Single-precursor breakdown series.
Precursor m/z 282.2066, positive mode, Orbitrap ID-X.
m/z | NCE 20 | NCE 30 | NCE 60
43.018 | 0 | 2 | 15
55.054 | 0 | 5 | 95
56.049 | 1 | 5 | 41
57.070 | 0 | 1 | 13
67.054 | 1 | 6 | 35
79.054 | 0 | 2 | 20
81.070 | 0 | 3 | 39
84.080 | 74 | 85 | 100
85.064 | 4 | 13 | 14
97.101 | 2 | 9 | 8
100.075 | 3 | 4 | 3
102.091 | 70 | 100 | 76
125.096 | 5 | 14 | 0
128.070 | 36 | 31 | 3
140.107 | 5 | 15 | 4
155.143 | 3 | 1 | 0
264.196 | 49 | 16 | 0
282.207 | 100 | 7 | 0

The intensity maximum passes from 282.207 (C16H28NO3+) at low energy to 84.080 (C5H10N+) at high energy.
Q: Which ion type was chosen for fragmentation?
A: [M+H]+
Q: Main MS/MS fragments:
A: 264.196 C16H26NO2+; 140.107 C8H14NO+; 128.070 C6H10NO2+; 125.096 C8H13O+; 102.091 C5H12NO+; 85.064 C5H9O+; 84.080 C5H10N+; 81.070 C6H9+
Q: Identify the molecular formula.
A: C16H27NO3
Q: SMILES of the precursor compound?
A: CC=CCCCCC(=O)C(C)C(=O)N1CCCC1CO
